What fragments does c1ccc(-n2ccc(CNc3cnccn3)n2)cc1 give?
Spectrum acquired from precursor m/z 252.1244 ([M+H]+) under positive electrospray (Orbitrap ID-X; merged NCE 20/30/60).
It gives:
95.0489 (8), 103.0540 (5), 104.0492 (2), 108.0555 (2, C5H6N3+), 116.0493 (10), 117.0572 (17), 130.0650 (23), 156.0681 (3, C10H8N2+), 157.0759 (100, C10H9N2+), 252.1242 (30, C14H14N5+)
